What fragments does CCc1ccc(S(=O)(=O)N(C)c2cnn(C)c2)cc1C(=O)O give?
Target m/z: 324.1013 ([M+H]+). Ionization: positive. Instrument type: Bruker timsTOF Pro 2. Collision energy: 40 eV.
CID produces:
Peak,mz,RelativeIntensity,label
1,69.045,8,C3H5N2+
2,83.061,11,C4H7N2+
3,84.068,5,
4,93.046,3,C5H5N2+
5,96.056,21,C4H6N3+
6,104.063,2,C8H8+
7,105.070,3,C8H9+
8,110.072,100,C5H8N3+
9,121.065,9,C8H9O+
10,131.049,2,C9H7O+
11,132.058,26,C4H10N3S+
12,149.061,4,C9H9O2+
13,179.017,2,C9H7O2S+
14,197.027,26,C9H9O3S+
